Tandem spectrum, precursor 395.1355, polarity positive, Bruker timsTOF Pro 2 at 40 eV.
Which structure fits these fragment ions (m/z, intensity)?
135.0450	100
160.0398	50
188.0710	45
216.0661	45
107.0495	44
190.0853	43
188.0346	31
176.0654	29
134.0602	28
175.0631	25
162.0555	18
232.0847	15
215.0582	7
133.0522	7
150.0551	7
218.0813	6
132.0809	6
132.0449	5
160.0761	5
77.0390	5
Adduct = [M+H]+
Neutral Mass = 394.1277
Precursor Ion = C20H19N4O5+
Formula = C20H18N4O5
Rdbe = 14
Smiles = Cc1c(C(=O)NCc2ccc(C(=O)O)cc2)nnn1-c1ccc2c(c1)OCCO2
